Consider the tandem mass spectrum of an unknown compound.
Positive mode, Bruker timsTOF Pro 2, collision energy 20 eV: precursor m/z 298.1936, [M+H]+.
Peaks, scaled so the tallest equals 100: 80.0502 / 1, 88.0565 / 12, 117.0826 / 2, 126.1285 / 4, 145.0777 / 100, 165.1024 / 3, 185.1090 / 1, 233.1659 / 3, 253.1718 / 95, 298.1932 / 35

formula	C15H24FN3O2
smiles	C1C(F)CN(CC(=O)N(C2CCCC2)C2CC2)C1C(N)=O
